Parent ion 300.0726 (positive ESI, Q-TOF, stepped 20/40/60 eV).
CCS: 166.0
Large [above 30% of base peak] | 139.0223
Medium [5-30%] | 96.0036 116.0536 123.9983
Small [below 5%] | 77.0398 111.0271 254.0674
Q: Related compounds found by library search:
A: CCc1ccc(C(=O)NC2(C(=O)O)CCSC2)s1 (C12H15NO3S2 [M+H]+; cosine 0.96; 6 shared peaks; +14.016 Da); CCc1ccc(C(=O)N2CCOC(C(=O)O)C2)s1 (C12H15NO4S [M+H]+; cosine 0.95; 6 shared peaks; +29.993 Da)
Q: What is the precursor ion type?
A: [M+H]+
Q: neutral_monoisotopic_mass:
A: 299.0650
Q: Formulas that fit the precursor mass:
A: C13H17NO3S2 (+1.1 ppm), C6H14F4N3O4P (-1.6 ppm), C12H14ClN3O4 (-6.6 ppm), C10H19Cl2N3OS (+9.1 ppm); 44 CHNOPSFCl formulas within 10 ppm
Q: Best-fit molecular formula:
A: C13H17NO3S2
Q: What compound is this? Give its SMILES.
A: CCc1ccc(C(=O)NC2(C(=O)O)CCSCC2)s1
